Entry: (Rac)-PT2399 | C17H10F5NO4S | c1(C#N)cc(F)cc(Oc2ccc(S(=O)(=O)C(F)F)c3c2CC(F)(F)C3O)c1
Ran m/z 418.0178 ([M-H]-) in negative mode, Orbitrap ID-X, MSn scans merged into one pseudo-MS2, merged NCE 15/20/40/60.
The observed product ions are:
  (348.0131 100%)
  (398.0100 91%)
  (136.0204 81%)
  (347.0054 37%)
  (284.0518 29%)
  (163.0202 27%)
  (244.0401 20%)
  (264.0462 8%)
  (216.0456 6%)
  (282.0373 5%)
  (236.0517 5%)
  (145.0298 3%)
  (208.0569 3%)
  (188.0508 2%)
  (262.0504 2%)
